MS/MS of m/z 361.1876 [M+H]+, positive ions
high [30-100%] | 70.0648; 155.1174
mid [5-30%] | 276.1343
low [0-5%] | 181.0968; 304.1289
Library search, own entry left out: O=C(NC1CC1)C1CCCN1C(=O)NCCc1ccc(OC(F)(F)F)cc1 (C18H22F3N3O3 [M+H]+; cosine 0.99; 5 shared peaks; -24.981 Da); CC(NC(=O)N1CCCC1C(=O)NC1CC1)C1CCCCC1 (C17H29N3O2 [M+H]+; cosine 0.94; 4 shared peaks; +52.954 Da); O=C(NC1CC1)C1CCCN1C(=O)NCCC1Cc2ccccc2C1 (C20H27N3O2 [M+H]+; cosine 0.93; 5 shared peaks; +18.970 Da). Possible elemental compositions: C12H30Cl2N6O2 (-1.1 ppm), C18H24N4O4 (+1.6 ppm), C11H21F5N8 (-1.7 ppm); 28 CHNOPSFCl formulas within 5 ppm. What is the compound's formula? C18H24N4O4. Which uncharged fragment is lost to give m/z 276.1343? C4H7NO. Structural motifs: amide, urea, benzene ring, pyrrolidine. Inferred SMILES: O=C(NC1CC1)C1CCCN1C(=O)NCc1cccc(OCC(N)=O)c1. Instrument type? Orbitrap ID-X. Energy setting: NCE 20.
